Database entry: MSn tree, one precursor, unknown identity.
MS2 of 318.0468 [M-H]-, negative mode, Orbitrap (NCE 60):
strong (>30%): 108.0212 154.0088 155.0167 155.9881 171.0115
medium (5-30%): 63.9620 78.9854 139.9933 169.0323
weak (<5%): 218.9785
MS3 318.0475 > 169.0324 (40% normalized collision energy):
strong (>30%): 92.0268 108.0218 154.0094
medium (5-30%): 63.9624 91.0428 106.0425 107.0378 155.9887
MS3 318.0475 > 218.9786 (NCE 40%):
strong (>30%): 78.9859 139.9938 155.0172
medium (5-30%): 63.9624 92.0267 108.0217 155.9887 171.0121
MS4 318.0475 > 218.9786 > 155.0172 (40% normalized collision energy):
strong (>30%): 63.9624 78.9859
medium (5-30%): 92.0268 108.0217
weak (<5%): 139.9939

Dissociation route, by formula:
C12H16NO5S2- -(C5H9NO)-> C7H7O4S2- -(O2S)-> C7H7O2S-
Question: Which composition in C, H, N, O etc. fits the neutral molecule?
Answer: C12H17NO5S2
Question: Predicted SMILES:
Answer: CS(=O)(=O)c1ccc(S(=O)(=O)NC2(CO)CCC2)cc1
